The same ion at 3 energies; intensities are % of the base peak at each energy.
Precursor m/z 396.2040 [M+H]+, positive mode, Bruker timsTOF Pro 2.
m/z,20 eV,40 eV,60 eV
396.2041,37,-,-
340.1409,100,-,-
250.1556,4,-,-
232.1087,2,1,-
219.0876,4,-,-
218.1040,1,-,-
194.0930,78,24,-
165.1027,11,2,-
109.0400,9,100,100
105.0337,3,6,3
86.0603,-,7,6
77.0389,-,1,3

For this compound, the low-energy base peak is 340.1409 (C17H18N5O3+) and the high-energy base peak is 109.0400 (C5H5N2O+).
fragments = 340.1409 C17H18N5O3+; 194.0930 C9H12N3O2+; 165.1027 C9H13N2O+; 109.0400 C5H5N2O+
formula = C21H25N5O3
smiles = Cc1cc(C(=O)N2CCOCC2c2noc(-c3ccccc3)n2)nn1C(C)(C)C
